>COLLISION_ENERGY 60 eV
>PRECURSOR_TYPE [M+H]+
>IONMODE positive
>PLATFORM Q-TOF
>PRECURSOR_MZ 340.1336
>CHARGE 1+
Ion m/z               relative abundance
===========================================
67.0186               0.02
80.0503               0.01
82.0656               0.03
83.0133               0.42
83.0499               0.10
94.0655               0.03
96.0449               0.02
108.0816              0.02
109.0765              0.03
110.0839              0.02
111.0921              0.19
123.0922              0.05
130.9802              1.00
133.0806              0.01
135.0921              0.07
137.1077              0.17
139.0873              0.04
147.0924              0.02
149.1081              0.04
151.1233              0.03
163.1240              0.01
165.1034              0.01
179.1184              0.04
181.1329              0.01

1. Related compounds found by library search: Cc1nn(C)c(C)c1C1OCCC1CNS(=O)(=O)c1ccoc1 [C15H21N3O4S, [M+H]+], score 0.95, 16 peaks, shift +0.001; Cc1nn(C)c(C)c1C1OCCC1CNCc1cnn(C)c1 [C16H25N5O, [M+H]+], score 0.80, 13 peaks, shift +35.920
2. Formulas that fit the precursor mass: C9H20F3N3O7 (+2.9 ppm), C15H21N3O4S (+3.1 ppm), C15H21F4NOS (-4.9 ppm), C14H24F2NO2PS (+8.8 ppm); 59 CHNOPSFCl formulas within 10 ppm
3. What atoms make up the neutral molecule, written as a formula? C15H21N3O4S
4. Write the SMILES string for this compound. Cc1nn(C)c(C)c1C1OCCC1CNS(=O)(=O)c1ccco1
